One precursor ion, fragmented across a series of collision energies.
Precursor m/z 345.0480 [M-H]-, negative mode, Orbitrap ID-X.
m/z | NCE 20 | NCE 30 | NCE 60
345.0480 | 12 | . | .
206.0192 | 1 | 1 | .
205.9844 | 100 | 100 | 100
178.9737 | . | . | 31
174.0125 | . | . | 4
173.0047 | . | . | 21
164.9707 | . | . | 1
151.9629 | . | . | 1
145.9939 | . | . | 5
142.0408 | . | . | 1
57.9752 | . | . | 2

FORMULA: C15H14N4O2S2
SMILES: C=CC1OCCC1NC(=O)Nc1nc2ccc3scnc3c2s1
